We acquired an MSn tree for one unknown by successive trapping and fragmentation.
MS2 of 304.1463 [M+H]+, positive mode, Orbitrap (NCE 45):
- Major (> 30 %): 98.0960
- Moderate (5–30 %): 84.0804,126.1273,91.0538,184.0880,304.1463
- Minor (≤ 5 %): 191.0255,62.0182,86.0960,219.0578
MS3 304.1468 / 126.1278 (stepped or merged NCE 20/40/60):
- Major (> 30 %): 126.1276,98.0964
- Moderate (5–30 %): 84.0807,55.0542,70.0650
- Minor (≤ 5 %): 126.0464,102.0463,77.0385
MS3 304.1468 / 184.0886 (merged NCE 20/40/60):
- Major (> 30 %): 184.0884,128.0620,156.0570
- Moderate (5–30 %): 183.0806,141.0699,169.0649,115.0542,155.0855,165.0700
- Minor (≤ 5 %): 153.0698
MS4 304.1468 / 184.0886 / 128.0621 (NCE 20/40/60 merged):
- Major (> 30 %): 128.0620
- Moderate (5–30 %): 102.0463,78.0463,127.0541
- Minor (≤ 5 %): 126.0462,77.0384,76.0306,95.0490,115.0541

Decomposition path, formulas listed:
C18H23ClNO+, minus C10H7ClO gives C8H16N+
1. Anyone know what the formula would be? C18H22ClNO
2. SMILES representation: Clc1ccc(OCCCN2CCCCC2)c2ccccc12
